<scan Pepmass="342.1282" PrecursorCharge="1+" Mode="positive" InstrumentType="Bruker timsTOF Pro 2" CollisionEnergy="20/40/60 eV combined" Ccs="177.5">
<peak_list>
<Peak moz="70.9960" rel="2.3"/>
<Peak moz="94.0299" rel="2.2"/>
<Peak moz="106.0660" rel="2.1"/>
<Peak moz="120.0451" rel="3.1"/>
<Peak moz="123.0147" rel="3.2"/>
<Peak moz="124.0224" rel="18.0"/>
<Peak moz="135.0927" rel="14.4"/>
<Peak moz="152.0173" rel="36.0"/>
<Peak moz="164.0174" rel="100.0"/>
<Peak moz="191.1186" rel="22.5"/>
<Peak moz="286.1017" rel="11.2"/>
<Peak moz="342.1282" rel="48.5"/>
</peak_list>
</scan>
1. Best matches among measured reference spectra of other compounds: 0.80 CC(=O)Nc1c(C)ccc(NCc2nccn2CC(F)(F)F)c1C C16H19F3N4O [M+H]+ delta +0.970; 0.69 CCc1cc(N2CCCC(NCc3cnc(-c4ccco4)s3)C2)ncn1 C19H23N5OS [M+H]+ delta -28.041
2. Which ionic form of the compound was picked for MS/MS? [M+H]+
3. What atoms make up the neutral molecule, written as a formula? C18H19N3O2S
4. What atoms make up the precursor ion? C18H20N3O2S+
5. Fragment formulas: 191.1186 C11H15N2O+, 164.0174 C8H6NOS+, 152.0173 C7H6NOS+, 135.0927 C8H11N2+, 124.0224 C6H6NS+
6. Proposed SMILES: CCC(=O)Nc1ccc(C)c(NCc2cnc(-c3ccco3)s2)c1
